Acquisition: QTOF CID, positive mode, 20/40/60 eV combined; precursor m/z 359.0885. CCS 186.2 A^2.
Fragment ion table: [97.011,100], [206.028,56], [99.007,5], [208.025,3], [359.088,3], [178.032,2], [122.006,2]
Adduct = [M+H]+
Formula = C18H18N2O2S2
Smiles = C=CCN(Cc1cccs1)C(=O)c1ccc2c(c1)NC(=O)CCS2
